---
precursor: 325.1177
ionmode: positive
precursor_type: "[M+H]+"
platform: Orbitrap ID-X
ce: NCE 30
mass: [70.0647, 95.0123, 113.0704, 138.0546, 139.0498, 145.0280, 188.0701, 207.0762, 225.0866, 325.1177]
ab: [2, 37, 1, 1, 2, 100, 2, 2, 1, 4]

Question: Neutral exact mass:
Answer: 324.1110
Question: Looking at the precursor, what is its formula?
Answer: C18H17N2O4+
Question: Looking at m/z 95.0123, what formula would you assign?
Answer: C5H3O2+
Question: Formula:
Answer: C18H16N2O4
Question: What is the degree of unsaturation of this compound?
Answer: 12
Question: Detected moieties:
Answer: amide; benzene ring; piperazine; furan
Question: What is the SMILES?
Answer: O=C(c1ccco1)N1CCN(C(=O)c2cc3ccccc3o2)CC1
